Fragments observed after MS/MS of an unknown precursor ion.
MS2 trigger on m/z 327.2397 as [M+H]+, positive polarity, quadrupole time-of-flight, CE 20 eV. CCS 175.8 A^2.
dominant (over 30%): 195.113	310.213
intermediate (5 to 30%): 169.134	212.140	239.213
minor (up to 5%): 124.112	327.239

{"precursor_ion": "C16H31N4O3+", "formula": "C16H30N4O3", "rdbe": "4", "groups": "amide; tertiary amine; urea; piperidine; morpholine", "smiles": "CC1CN(CC2CCN(C(C)C(=O)NC(N)=O)CC2)CC(C)O1", "name": "(2-{4-[(2,6-dimethylmorpholin-4-yl)methyl]piperidin-1-yl}propanoyl)urea"}
